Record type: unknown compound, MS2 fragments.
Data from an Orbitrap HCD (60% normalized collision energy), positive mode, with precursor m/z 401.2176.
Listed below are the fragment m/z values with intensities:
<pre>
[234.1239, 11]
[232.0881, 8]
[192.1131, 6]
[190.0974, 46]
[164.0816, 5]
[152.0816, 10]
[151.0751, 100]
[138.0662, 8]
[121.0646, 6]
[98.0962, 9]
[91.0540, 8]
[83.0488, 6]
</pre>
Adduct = [M+H]+
Formula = C21H28N4O4
Smiles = COc1cc(CNC(=O)CC2CCN(c3ccnc(OC)n3)CC2)cc(OC)c1
Name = N-[(3,5-DIMETHOXYPHENYL)METHYL]-2-[1-(2-METHOXYPYRIMIDIN-4-YL)PIPERIDIN-4-YL]ACETAMIDE
